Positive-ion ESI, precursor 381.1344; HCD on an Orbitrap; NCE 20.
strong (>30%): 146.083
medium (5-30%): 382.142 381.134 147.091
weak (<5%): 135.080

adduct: [M]+
formula: C20H20ClN5O
smiles: N(C)(C)c1ccc(C=NNC(=O)c2ccn(Cc3ccc(Cl)cc3)n2)cc1
